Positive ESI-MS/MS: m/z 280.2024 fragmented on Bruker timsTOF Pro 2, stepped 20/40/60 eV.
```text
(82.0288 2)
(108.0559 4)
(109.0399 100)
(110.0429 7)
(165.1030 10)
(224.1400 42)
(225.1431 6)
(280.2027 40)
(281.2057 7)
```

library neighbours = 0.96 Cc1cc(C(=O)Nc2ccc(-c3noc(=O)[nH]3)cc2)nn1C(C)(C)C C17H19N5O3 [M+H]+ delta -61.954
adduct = [M+H]+
formula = C15H25N3O2
precursor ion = C15H26N3O2+
fragments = 224.1400 C11H18N3O2+, 165.1030 C9H13N2O+, 109.0399 C5H5N2O+, 108.0559 C5H6N3+
name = 1-tert-butyl-N-(4,4-dimethyloxolan-3-yl)-5-methyl-1H-pyrazole-4-carboxamide
smiles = CC(C)(C)n1ncc(C(=O)NC2COCC2(C)C)c1C
